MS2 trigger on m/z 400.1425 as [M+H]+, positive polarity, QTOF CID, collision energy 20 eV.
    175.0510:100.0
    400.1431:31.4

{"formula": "C21H22ClN3O3", "smiles": "Cn1c(=O)[nH]c2ccc(C(=O)NCC3(c4ccccc4Cl)CCOCC3)cc21"}
